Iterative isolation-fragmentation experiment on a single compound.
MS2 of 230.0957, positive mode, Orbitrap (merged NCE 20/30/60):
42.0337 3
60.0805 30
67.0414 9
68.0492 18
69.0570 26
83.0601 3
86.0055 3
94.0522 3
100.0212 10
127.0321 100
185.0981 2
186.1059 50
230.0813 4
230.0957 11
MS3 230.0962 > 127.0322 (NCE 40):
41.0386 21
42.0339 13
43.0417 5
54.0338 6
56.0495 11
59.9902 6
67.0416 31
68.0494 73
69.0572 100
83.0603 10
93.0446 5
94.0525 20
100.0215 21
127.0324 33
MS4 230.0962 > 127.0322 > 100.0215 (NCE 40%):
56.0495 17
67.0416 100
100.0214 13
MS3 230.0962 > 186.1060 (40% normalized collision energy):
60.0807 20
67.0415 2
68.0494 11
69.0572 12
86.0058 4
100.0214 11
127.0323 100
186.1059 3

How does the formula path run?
C9H16N3O2S+ -(C4H9NO2)-> C5H7N2S+ -(CHN)-> C4H6NS+
C9H16N3O2S+ -(CO2)-> C8H16N3S+
- Ion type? [M]+
- Identify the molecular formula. C9H16N3O2S+
- To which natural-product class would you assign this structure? Alkaloids; Histidine alkaloids
- Structural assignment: [N+](C)(C)(C)C(Cc1c[nH]c(=S)[nH]1)C(=O)O
- Proper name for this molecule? trimethyl-[(2S)-1-oxidanyl-1-oxidanylidene-3-(2-sulfanylidene-1,3-dihydroimidazol-4-yl)propan-2-yl]azanium
